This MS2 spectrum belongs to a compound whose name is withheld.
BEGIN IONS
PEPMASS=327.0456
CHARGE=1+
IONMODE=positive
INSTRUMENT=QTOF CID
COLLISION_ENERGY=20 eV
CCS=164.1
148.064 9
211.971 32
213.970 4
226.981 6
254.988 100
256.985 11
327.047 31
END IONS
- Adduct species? [M+H]+
- Neutral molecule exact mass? 326.0378
- Loss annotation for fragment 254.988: C4H8O
- Elemental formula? C12H15BrN4O2
- Identify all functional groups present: alcohol, methoxy, benzene ring, aryl bromide
- Deduced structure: CCC(O)Cn1nnc(-c2cc(OC)ccc2Br)n1
